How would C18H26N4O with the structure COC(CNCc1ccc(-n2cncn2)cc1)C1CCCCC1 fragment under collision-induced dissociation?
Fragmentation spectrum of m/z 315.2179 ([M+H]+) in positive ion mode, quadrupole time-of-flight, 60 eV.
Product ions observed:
77.039 / 48
78.034 / 10
102.034 / 3
104.050 / 100
131.061 / 13
158.071 / 6
Collision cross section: 186.9
